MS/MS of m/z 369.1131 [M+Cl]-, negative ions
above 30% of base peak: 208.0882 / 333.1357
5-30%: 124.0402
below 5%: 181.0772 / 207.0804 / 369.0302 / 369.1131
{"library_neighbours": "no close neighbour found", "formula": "C19H18N4O2", "smiles": "O=C(CNC(=O)C1CC1)Nc1ccc(-n2cnc3ccccc32)cc1", "instrument": "Orbitrap ID-X", "collision_energy": "NCE 15/20/60 merged"}
